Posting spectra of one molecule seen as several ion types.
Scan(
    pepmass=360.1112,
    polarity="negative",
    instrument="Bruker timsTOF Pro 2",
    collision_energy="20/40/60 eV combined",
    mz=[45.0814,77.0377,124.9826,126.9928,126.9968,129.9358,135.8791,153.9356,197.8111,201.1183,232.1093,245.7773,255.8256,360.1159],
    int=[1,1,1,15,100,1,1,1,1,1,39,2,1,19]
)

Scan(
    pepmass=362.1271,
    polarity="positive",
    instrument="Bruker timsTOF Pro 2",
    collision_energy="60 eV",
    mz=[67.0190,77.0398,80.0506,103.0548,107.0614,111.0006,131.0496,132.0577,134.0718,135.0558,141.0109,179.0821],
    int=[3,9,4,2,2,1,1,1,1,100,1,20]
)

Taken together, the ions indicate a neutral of 361.1185 from 360.1112 as [M-H]-, 361.1198 from 362.1271 as [M+H]+.
Question: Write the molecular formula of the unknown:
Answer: C18H20ClN3O3
Question: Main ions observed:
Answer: from the [M-H]- precursor, 232.1093 C12H14N3O2-; 126.9968 C6H4ClO-
Question: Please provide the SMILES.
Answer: CC1Cc2c(C(=O)N3CC(Oc4ccccc4Cl)C3)n[nH]c2C(C)O1
